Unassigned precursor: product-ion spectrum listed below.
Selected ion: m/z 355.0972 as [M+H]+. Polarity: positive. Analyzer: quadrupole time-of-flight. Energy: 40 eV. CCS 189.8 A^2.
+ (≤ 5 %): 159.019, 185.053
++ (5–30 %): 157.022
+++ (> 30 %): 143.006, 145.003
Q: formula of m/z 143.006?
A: C7H5ClF+
Q: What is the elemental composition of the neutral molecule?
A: C15H16ClFN4O3
Q: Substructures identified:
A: carboxylic acid, amide, benzene ring, aryl fluoride, aryl chloride
Q: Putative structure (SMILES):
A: CC(C)C(NC(=O)Cn1cc(C(=O)O)nn1)c1ccc(Cl)cc1F
